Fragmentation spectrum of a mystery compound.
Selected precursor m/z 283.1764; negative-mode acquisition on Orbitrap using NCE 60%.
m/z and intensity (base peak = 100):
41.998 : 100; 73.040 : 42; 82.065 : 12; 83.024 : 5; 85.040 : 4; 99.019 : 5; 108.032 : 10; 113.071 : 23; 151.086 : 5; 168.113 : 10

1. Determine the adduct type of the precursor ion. [M-H]-
2. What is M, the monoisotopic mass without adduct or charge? 284.1848
3. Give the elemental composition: C13H24N4O3
4. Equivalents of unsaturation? 4
5. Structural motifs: amide, secondary amine, pyrrolidine
6. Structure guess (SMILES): CC(C)CC(NC(=O)C1CCCN1)C(=O)NCC(N)=O
7. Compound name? Melanostatin
8. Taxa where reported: Streptomyces clavifer
